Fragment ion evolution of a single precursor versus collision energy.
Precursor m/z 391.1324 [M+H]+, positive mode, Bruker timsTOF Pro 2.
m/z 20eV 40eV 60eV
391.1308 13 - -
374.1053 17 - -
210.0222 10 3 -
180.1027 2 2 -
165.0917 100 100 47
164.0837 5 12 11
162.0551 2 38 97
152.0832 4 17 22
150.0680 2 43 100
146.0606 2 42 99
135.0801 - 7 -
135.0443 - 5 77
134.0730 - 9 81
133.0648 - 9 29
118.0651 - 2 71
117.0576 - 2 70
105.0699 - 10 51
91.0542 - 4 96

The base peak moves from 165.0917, C10H13O2+, at the lowest energy to 150.0680, C9H10O2+, at the highest.
- Major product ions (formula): 374.1053 C19H20NO5S+, 210.0222 C9H8NO3S+, 165.0917 C10H13O2+, 164.0837 C10H12O2+, 162.0551 C9H8NO2+, 152.0832 C9H12O2+, 150.0680 C9H10O2+, 146.0606 C9H8NO+
- Formula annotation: C19H22N2O5S
- Proposed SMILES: COc1ccc(CCNS(=O)(=O)c2ccc3c(c2)CC(=O)N3C)cc1OC
